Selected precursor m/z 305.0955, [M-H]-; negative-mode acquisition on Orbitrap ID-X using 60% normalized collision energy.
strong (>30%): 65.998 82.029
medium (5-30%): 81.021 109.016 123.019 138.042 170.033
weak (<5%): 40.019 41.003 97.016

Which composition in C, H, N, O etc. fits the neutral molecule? C15H18N2O3S
Top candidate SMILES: Cc1oncc1C(=O)NCC1(c2cccs2)CCOCC1
